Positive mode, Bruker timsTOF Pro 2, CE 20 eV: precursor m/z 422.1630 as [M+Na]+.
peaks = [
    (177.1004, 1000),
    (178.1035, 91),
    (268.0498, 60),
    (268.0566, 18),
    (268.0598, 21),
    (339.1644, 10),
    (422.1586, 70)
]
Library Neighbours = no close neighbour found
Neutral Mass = 399.1729
Formula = C20H25N5O2S
Fragments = 177.1004 C8H14N2NaO+
Smiles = CC(C)(c1ccccc1)c1nnc(NC(=O)N2CCCC2C(=O)NC2CC2)s1
Name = N2-cyclopropyl-N1-[5-(2-phenylpropan-2-yl)-1,3,4-thiadiazol-2-yl]pyrrolidine-1,2-dicarboxamide
